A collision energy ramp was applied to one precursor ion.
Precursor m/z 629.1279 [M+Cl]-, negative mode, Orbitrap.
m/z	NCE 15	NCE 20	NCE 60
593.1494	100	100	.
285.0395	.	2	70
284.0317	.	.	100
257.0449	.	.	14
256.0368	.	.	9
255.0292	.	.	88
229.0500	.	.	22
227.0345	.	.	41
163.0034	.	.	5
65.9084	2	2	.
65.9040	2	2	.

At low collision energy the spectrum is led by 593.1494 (C27H29O15-); at high energy, 284.0317 (C15H8O6-) takes over.
FORMULA: C27H30O15
CLASS: Flavonoid glycosides
NP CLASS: Shikimates and Phenylpropanoids > Flavonoids
SMILES: CC1OC(OCC2OC(Oc3c(-c4ccc(O)cc4)oc4cc(O)cc(O)c4c3=O)C(O)C(O)C2O)C(O)C(O)C1O
NAME: Nicotiflorin
